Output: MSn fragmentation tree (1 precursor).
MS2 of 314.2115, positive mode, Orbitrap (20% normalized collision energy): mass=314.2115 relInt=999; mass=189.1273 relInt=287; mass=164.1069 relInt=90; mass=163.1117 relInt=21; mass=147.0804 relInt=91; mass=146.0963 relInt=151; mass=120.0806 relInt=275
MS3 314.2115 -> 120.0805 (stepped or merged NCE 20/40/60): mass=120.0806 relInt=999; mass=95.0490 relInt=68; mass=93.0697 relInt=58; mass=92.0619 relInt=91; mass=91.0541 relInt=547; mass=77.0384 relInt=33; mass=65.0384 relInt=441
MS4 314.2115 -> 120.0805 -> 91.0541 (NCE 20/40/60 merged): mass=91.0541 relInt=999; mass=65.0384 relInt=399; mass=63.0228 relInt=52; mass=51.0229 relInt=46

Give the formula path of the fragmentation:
C20H28NO2+ -(C12H18O2)-> C8H10N+ -(CH3N)-> C7H7+
Fragmented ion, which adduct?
[M+H]+
Composition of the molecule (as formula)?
C20H27NO2
Name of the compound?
1-(2-isopropyl-5-methylphenoxy)-3-(4-toluidino)-2-propanol
Which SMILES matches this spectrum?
Cc1ccc(NCC(O)COc2cc(C)ccc2C(C)C)cc1
